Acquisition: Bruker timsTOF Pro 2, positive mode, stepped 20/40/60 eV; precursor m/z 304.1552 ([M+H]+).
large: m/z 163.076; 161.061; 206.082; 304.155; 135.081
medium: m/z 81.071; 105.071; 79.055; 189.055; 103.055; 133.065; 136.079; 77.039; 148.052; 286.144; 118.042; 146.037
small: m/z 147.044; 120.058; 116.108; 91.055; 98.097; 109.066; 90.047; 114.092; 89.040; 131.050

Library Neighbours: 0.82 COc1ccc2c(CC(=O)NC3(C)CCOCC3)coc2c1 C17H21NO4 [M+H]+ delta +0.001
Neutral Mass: 303.1471
Formula: C17H21NO4
Precursor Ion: C17H22NO4+
Fragments: 206.082 C11H12NO3+; 189.055 C11H9O3+; 163.076 C10H11O2+; 161.061 C10H9O2+; 135.081 C9H11O+; 105.071 C8H9+; 81.071 C6H9+; 79.055 C6H7+
Groups: amide; alcohol; methoxy; benzene ring; furan
Smiles: COc1ccc2c(CC(=O)NC3CCC(O)CC3)coc2c1
